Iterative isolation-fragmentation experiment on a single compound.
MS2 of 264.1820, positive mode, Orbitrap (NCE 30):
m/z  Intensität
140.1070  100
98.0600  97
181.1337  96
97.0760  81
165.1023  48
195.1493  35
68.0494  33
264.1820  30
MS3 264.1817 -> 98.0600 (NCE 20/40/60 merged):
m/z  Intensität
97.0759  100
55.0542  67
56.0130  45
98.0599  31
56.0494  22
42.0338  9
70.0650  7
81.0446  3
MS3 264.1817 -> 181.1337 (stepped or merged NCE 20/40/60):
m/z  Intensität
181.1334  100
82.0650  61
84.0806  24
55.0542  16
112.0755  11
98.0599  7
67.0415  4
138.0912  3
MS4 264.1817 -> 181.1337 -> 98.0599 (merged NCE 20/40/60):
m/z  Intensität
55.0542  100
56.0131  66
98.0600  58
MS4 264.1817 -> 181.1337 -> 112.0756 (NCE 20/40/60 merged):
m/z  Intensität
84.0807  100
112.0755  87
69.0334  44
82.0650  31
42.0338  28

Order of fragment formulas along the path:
C13H22N5O+ -(C8H14N4)-> C5H8NO+
C13H22N5O+ -(C3H5N3)-> C10H17N2O+ -(C5H9N)-> C5H8NO+
C13H22N5O+ -(C3H5N3)-> C10H17N2O+ -(C4H7N)-> C6H10NO+
{"adduct": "[M+H]+", "formula": "C13H21N5O", "smiles": "C(=O)(C1CCN(Cc2cn(C)nn2)C1)N1CCCC1"}
